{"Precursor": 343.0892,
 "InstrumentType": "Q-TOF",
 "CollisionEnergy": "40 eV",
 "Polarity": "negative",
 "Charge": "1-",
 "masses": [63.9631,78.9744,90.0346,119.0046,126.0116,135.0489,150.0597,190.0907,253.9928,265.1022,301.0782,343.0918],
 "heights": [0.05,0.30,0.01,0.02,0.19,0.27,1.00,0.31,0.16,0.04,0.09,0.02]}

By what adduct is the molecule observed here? [M-H]-
Proposed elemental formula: C15H21ClN2O3S
Structure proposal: CC(C)(C)CS(=O)(=O)NC1CC(=O)N(c2ccccc2Cl)C1
